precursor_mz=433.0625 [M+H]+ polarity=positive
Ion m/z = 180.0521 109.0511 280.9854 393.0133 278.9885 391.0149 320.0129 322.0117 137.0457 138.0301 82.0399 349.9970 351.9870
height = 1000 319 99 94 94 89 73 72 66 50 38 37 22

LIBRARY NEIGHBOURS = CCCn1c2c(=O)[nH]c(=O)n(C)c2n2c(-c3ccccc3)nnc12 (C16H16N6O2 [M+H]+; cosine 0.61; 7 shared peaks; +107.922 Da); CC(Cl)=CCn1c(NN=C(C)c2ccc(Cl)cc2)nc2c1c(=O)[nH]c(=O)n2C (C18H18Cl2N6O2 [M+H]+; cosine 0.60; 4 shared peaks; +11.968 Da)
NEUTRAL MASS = 432.0546
FORMULA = C17H17BrN6O3
FRAGMENTS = 391.0149 C14H12BrN6O3+
SMILES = COc1ccc(Br)cc1-c1nnc2n(C(C)C)c3c(=O)[nH]c(=O)n(C)c3n12
INSTRUMENT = Bruker timsTOF Pro 2
COLLISION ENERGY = 40 eV
CCS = 190.1
